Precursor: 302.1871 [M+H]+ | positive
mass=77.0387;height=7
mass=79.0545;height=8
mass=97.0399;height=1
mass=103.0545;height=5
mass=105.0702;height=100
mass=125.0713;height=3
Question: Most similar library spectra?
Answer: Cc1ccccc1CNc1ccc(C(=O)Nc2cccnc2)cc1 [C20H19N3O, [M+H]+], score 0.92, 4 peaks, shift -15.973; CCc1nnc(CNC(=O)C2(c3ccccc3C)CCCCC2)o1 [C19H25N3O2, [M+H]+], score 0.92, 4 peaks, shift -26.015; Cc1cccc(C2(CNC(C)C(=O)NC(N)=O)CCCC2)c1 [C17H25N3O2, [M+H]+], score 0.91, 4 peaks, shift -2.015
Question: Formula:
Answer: C17H23N3O2
Question: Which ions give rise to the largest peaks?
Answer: 125.0713 C6H9N2O+, 105.0702 C8H9+, 103.0545 C8H7+, 79.0545 C6H7+, 77.0387 C6H5+
Question: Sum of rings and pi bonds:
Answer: 8
Question: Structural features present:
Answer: secondary amine, benzene ring, pyrazole
Question: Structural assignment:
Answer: CCn1cc(OC2COCC2NCc2cccc(C)c2)cn1
Question: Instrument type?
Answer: Bruker timsTOF Pro 2
Question: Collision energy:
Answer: 40 eV
Question: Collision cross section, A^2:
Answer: 175.2
